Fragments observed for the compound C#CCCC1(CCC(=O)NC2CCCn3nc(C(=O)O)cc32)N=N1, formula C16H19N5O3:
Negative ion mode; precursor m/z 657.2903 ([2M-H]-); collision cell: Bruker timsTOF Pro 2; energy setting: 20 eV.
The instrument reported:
mz,intensity,formula
162.0668,38,C8H8N3O-
206.0576,38,C9H8N3O3-
300.1345,85,C16H18N3O3-
328.1407,999,C16H18N5O3-
657.2904,128,
CCS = 260.4
